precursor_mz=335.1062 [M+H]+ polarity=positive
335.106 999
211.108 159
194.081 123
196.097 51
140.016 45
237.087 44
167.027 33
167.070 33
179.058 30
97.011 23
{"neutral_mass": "334.0987", "formula": "C16H18N2O4S", "fragments": "211.108 C10H15N2O3+; 196.097 C10H14NO3+; 194.081 C10H12NO3+", "rdbe": "9", "smiles": "COc1cc(OC)c(OC)cc1C=NNC(=O)Cc1cccs1", "instrument": "Orbitrap ID-X", "collision_energy": "NCE 20"}
